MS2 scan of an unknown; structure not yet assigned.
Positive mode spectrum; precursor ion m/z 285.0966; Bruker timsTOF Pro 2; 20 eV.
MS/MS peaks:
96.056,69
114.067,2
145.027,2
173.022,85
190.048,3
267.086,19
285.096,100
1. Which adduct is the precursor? [M+H]+
2. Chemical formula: C12H11F3N4O
3. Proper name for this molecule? N-[(5-methyl-1H-1,2,4-triazol-3-yl)methyl]-4-(trifluoromethyl)benzamide
4. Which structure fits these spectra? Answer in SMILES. Cc1nc(CNC(=O)c2ccc(C(F)(F)F)cc2)n[nH]1
